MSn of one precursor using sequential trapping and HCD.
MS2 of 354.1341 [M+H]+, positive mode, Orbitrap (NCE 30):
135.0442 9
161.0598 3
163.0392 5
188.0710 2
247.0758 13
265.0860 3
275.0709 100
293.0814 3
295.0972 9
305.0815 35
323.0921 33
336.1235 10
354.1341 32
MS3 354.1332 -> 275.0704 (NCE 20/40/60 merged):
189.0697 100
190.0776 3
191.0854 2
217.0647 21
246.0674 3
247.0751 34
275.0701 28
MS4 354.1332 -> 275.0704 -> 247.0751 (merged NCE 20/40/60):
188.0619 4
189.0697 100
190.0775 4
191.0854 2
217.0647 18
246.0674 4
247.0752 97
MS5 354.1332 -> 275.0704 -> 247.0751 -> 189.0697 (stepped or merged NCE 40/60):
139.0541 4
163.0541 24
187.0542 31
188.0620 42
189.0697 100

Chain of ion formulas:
C20H20NO5+ -(C2H9NO2)-> C18H11O3+ -(CO)-> C17H11O2+ -(C2H2O2)-> C15H9+
- Give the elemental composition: C20H19NO5
- Name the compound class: Benzophenanthridine alkaloids / Hexahydrobenzophenanthridine alkaloids
- Where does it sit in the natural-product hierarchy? Alkaloids / Tyrosine alkaloids / Isoquinoline alkaloids
- SMILES: c1c2c(cc3c1OCO3)C1C(c3ccc4c(c3CN1C)OCO4)C(O)C2
- Name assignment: Chelidonine
